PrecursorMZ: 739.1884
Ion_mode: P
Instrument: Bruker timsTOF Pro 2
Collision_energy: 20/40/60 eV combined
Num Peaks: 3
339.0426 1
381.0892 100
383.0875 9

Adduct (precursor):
[2M+Na]+
Determine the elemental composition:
C18H18N2O4S
